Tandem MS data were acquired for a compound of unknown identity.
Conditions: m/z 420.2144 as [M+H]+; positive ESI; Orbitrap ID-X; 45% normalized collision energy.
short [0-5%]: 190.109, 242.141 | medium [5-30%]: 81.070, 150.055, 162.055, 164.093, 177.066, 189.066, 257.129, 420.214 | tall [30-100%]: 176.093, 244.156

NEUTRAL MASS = 419.2070
PRECURSOR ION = C22H26N7O2+
FRAGMENTS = 257.129 C15H17N2O2+; 244.156 C13H18N5+; 190.109 C9H12N5+; 189.066 C10H9N2O2+; 177.066 C9H9N2O2+; 176.093 C8H10N5+; 164.093 C7H10N5+; 81.070 C6H9+
FORMULA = C22H25N7O2
RDBE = 14
GROUPS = methoxy; aniline nitrogen; benzene ring; piperidine; pyrimidine
SMILES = n1c(C)c(C)c(N2CCC(Cn3cnc4cc(OC)ccc4c3=O)CC2)n2ncnc12
